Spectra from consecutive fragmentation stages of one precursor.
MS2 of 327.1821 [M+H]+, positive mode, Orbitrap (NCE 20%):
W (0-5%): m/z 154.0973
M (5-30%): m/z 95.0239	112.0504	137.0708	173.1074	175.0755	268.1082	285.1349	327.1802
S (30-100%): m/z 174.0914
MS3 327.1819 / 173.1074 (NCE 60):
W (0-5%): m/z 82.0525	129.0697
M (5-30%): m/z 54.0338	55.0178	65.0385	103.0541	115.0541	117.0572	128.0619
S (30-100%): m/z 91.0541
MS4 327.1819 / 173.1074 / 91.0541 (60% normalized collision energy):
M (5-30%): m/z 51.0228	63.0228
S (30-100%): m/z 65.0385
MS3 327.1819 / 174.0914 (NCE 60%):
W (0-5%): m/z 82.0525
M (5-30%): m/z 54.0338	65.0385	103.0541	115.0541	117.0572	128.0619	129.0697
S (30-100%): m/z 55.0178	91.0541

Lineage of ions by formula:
C18H23N4O2+, minus C7H10N2O2 gives C11H13N2+, minus C4H6N2 gives C7H7+
C18H23N4O2+, minus C7H11N3O gives C11H12NO+
Question: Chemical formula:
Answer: C18H22N4O2
Question: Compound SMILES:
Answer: CC(C)n1nccc1C(=O)NC1CCC(=O)NC1c1ccccc1
